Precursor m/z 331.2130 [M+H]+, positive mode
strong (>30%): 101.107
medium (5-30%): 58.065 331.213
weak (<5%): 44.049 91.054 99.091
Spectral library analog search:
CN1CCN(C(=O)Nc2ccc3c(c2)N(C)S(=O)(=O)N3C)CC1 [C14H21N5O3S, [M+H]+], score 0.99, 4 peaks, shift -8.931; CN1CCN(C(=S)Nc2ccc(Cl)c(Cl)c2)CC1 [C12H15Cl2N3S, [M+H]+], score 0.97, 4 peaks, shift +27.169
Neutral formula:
C18H26N4O2
Going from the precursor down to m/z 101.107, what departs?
C13H14N2O2
Groups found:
lactam; tertiary amine; urea; benzene ring; piperazine
What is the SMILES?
CN1CCN(C(=O)NCC2CC(=O)N(Cc3ccccc3)C2)CC1
MS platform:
Orbitrap ID-X
Energy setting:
NCE 20/30/60 merged
